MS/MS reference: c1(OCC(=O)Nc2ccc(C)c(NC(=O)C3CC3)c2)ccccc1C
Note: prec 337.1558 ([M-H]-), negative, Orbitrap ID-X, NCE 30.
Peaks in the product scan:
> 30 %: 107.0496 [C7H7O-] 279.1492 [C18H19N2O-]. 5–30 %: 190.0864 211.0867 [C13H11N2O-] 229.0972 [C13H13N2O2-] 337.1549 [C20H21N2O3-]. ≤ 5 %: 161.0712 [C9H9N2O-] 189.1025 [C11H13N2O-].
